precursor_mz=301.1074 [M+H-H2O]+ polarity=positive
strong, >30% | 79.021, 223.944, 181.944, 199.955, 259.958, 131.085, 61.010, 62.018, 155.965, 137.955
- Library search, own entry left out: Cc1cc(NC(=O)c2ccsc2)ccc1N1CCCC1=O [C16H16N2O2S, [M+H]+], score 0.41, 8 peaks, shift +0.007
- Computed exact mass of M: 318.1103
- Possible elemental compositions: C9H20ClFN4O5 (+0.2 ppm), C17H18O6 (+1.1 ppm), C18H22OS2 (-1.6 ppm), C11H19F4N2O2P (-4.2 ppm); 30 CHNOPSFCl formulas within 5 ppm
- Proposed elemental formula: C17H18O6
- What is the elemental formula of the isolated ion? C17H17O5+
- State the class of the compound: Organoheterocyclic compounds > Pyrans > Pyranones and derivatives
- Tentative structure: O=c1cc(CCc2ccccc2)oc2c1C(O)C(O)C(O)C2O
- Compound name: Agarotetrol
- Dominant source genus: Aquilaria
- Instrument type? Orbitrap ID-X
- CE: merged NCE 15/20/60
